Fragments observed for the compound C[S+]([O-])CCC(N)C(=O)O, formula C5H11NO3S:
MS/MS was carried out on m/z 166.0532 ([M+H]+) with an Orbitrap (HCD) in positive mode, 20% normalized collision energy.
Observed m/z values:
Strong (30-100%): 74.0234. Medium (5-30%): 56.0494 75.0261 102.0548 149.0269 166.0536. Weak (0-5%): 74.0598 78.0132 79.0211.
